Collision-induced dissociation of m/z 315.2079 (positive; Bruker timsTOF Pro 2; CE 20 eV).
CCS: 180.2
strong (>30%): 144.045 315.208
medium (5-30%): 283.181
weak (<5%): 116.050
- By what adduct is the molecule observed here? [M+H]+
- Which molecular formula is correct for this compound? C19H26N2O2
- What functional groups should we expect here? amide; methoxy; benzene ring; indole
- Structural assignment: C1CCCCC1(CCOC)CNC(=O)c1ccc2cc[nH]c2c1
